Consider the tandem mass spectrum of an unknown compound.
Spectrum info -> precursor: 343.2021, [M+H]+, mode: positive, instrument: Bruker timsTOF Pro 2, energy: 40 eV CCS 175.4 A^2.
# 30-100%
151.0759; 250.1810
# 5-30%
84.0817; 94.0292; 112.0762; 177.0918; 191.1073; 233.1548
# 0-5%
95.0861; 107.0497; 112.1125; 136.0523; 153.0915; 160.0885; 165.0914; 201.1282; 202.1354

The [M+H]+ assignment implies a neutral mass of 343.2021 - 1.0073 = 342.1948 Da.
Even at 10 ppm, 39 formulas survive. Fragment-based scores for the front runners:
C20H26N2O3 +1.4 ppm, 98%
C17H27FN2O4 -1.9 ppm, 96%
C14H27N6O2P +4.4 ppm, 98%
C13H23FN8O2 +5.9 ppm, 98%
Fragment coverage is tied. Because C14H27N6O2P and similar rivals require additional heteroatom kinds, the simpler C20H26N2O3 is chosen (+1.4 ppm; RDBE 9).
Annotated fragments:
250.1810 C15H24NO2+, loss of C5H3NO
191.1073 C12H15O2+, loss of C8H12N2O
177.0918 C11H13O2+, loss of C9H14N2O
151.0759 C9H11O2+, loss of C11H16N2O
94.0292 C5H4NO+, loss of C15H23NO2
Solution: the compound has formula C20H26N2O3 and SMILES COc1ccc(CCC2CCCCN2C(=O)c2ccc[nH]2)cc1OC.
